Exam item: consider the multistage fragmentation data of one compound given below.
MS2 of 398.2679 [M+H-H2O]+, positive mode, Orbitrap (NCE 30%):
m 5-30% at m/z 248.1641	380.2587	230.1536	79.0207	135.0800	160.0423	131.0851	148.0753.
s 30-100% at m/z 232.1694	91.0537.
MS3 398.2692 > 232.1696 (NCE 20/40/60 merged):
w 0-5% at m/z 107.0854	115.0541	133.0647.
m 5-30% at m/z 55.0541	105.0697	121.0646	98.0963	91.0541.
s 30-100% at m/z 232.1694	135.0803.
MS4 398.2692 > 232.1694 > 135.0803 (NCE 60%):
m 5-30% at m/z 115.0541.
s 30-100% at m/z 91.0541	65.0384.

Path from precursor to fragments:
C25H36NO3+ -(C10H14O2)-> C15H22NO+ -(C6H11N)-> C9H11O+
Formula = C25H37NO4
Class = Benzenoids > Benzene and substituted derivatives > Benzyl alcohols
Smiles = c1(CCCCOCCCCCCNCC(O)c2ccc(O)c(CO)c2)ccccc1
Name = salmeterol
